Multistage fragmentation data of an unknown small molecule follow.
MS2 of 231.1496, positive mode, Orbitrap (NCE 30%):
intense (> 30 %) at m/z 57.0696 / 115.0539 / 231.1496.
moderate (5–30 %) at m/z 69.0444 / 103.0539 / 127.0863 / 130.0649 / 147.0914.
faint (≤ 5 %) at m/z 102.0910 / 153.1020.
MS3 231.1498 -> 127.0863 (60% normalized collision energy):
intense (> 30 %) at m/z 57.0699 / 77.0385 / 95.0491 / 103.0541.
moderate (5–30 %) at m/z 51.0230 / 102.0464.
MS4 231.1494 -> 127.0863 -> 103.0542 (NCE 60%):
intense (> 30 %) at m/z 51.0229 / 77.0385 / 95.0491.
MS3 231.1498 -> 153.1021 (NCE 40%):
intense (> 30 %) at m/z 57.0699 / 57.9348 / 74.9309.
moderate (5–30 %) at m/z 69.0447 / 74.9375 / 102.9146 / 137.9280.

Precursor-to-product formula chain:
C14H19N2O+ -(C8H8)-> C6H11N2O+
C14H19N2O+ -(C6H6)-> C8H13N2O+
1. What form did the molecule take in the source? [M+H]+
2. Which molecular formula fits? C14H18N2O
3. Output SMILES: CC(C)(C)C(=O)N1N=CCC1c1ccccc1
